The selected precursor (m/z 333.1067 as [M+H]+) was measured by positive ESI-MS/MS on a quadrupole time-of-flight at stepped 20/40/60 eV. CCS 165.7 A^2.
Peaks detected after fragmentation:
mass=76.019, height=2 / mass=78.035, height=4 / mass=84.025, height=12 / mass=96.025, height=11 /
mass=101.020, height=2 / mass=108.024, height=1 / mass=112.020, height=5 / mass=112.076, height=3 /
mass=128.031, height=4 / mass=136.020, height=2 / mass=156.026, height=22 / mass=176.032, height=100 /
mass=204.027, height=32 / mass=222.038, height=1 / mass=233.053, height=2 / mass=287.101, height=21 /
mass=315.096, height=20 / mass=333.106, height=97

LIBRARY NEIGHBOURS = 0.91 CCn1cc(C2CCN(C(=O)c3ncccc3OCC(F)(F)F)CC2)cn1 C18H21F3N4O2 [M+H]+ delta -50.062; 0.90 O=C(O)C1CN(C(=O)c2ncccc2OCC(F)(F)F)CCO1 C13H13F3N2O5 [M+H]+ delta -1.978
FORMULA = C14H15F3N2O4
FRAGMENTS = 315.096 C14H14F3N2O3+, 287.101 C13H14F3N2O2+, 204.027 C8H5F3NO2+, 176.032 C7H5F3NO+, 128.031 C6H4F2N+
RDBE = 7
NAME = 1-[3-(2,2,2-trifluoroethoxy)pyridine-2-carbonyl]piperidine-4-carboxylic acid
SMILES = O=C(O)C1CCN(C(=O)c2ncccc2OCC(F)(F)F)CC1
